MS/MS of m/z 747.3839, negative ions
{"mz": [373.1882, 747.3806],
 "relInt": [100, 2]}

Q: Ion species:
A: [2M-H]-
Q: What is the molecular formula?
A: C19H26N4O4
Q: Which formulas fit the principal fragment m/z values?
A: 373.1882 C19H25N4O4-
Q: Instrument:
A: Bruker timsTOF Pro 2
Q: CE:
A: 20 eV
Q: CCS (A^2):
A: 263.1
